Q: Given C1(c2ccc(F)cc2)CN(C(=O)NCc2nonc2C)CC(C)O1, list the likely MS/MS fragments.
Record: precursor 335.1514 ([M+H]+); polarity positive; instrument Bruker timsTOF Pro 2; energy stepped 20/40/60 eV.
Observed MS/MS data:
strong (>30%): 178.1036 [C11H13FN+] 196.1144 [C11H15FNO+]
medium (5-30%): 103.0549 109.0457 [C7H6F+] 123.0613 [C8H8F+] 136.0569 [C8H7FN+] 137.0643 [C8H8FN+] 146.0530 [C10H7F+] 148.0568 [C9H7FN+] 149.0685 317.1420 [C16H18FN4O2+] 335.1518 [C16H20FN4O3+]
Collision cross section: 181.7
